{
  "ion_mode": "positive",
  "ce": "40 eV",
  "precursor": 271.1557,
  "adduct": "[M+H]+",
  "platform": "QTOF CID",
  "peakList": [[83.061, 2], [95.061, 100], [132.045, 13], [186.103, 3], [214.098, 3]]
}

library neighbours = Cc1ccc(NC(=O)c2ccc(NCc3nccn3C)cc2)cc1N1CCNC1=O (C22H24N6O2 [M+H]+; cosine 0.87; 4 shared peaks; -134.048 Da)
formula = C15H18N4O
fragments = 186.103 C11H12N3+, 132.045 C8H6NO+, 95.061 C5H7N2+
smiles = Cn1ccnc1CNc1ccccc1C(=O)NC1CC1
